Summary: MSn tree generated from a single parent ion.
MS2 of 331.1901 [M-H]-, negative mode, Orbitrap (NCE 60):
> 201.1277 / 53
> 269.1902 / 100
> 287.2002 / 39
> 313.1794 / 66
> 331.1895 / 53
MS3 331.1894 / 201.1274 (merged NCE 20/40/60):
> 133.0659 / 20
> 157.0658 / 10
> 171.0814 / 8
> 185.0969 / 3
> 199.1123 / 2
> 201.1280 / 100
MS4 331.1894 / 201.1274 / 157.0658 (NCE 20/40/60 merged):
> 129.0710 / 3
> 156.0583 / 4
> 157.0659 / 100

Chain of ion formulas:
C20H27O4-, minus C6H10O3 gives C14H17O-, minus C3H8 gives C11H9O-
{"formula": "C20H28O4", "np_class": "Terpenoids / Diterpenoids / Gibberellins", "smiles": "O=C(O)C1C2C(C)(C(=O)O)CCCC2(C)C2CCC3CC12CC3=C", "name": "Gibberellin A12", "reported_from": "Lilium longiflorum, Pisum sativum, Pinus sylvestris and 1 more"}
